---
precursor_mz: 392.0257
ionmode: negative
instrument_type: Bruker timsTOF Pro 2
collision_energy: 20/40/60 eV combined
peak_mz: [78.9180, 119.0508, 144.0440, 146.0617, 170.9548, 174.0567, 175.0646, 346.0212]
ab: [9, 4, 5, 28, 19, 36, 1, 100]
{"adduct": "[M+HCOO]-", "formula": "C15H14BrN3O2", "smiles": "CC(Nc1ccc(Br)cn1)c1ccc2c(c1)NC(=O)CO2"}
